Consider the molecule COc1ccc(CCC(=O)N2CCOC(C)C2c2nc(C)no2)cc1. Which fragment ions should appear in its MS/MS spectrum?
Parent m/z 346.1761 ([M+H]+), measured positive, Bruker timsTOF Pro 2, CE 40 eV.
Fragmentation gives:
82.0661[3]
91.0551[2]
100.0767[66]
121.0656[100]
135.0811[2]
CCS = 171.5
